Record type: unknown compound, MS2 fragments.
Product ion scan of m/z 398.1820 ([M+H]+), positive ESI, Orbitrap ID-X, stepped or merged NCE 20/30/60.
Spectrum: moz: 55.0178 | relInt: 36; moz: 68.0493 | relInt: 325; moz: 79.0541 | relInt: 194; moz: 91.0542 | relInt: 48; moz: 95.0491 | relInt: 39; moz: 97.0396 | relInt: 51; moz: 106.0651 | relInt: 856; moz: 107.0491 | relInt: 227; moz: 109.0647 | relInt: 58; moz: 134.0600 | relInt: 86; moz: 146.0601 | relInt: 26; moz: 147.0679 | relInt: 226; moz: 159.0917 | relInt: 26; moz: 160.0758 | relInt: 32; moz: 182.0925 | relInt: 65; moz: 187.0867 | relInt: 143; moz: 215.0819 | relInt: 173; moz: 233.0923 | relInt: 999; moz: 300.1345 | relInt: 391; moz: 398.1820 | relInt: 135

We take [M+H]+, so the intact neutral weighs 398.1820 - 1.0073 = 397.1747 Da.
Formula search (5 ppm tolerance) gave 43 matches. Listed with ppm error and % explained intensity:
C20H23N5O4 -0.7 ppm, 100%
C11H25FN9O4P -1.0 ppm, 100%
C12H25ClFN9O3 -1.4 ppm, 96%
C15H24ClN9O2 +1.4 ppm, 100%
C14H24N9O3P +1.9 ppm, 100%
Tie-break: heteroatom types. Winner C20H23N5O4 (-0.7 ppm, RDBE 12); runner-up C15H24ClN9O2 needs more element kinds.
Here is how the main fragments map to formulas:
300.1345 C16H18N3O3+, loss of C4H6N2O
215.0819 C12H11N2O2+, loss of C8H13N3O2
187.0867 C11H11N2O+, loss of C9H13N3O3
147.0679 C9H9NO+, loss of C11H15N4O3
106.0651 C7H8N+, loss of C13H16N4O4
79.0541 C6H7+, loss of C14H17N5O4
68.0493 C4H6N+, loss of C16H18N4O4
Explained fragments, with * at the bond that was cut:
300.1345 *C1CC(O)CN1C(=O)C1=NN(c2cccc(C)c2)C(=O)CC1
215.0819 *C(=O)C1=NN(c2cccc(C)c2)C(=O)CC1
187.0867 *C1=NN(c2cccc(C)c2)C(=O)CC1
147.0679 *CC(=O)N(*)c1cccc(C)c1
The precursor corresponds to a C20H23N5O4 species with structure CCc1nnc(C2CC(O)CN2C(=O)C2=NN(c3cccc(C)c3)C(=O)CC2)o1.
